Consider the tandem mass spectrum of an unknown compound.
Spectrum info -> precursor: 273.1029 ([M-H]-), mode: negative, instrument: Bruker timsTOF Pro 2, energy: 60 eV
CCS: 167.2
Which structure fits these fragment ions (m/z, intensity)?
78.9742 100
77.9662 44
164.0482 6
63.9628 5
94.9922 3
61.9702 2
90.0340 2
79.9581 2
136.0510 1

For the [M-H]- case the neutral comes to 273.1029 + 1.0073 = 274.1102 Da.
Considering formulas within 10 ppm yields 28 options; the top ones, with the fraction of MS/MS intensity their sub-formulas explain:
C10H18N4O3S +0.8 ppm, 100%
C9H20ClFN2O4 +2.2 ppm, 91%
C7H19FN4O4S -3.4 ppm, 98%
C7H17ClF2N6O -6.8 ppm, 91%
C10H21ClF2N2S +7.2 ppm, 91%
Coverage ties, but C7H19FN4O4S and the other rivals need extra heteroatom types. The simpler C10H18N4O3S is right (+0.8 ppm; RDBE 4).
Interpretation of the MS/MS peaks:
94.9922 H3N2O2S-, loss of C10H14N2O
78.9742 HNO2S-, loss of C10H16N3O
77.9662 NO2S-, loss of C10H17N3O
63.9628 O2S-, loss of C10H17N4O
This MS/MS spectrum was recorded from Cc1noc(C)c1CN1CCN(S(N)(=O)=O)CC1, which has the formula C10H18N4O3S.
